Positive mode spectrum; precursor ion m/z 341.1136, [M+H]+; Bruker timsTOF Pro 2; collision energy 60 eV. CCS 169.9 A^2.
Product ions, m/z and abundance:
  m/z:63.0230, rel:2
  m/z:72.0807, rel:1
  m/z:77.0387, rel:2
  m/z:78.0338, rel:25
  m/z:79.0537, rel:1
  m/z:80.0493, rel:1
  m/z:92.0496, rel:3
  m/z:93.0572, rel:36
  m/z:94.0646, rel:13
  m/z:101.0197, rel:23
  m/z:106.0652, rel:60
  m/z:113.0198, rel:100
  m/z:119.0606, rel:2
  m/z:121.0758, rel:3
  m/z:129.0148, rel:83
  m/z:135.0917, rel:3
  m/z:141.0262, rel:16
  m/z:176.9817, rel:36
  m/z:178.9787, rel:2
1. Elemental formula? C16H18F2N2O2S
2. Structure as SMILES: Fc1cc(F)ccc1S(=O)(=O)N(CCC)CCc1ccccn1
3. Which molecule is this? 2,4-difluoro-N-propyl-N-[2-(pyridin-2-yl)ethyl]benzene-1-sulfonamide
